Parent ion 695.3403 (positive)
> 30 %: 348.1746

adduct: [2M+H]+
formula: C18H25N3O2S
precursor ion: C36H51N6O4S2+
instrument: Bruker timsTOF Pro 2
collision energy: 20 eV
ccs: 269.3
